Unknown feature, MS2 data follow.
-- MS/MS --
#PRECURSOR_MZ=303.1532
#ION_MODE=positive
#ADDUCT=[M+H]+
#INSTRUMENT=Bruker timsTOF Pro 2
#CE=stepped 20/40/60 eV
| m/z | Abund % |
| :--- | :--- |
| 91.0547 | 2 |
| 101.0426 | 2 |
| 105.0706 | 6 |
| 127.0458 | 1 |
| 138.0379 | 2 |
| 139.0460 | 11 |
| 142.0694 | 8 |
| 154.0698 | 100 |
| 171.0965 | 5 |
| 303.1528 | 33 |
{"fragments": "154.0698 C8H12NS+; 142.0694 C7H12NS+; 139.0460 C7H9NS+", "formula": "C17H22N2OS", "rdbe": "8", "groups": "amide, benzene ring, thiazole", "smiles": "CCc1nc(CCNC(=O)CCc2ccccc2)sc1C"}
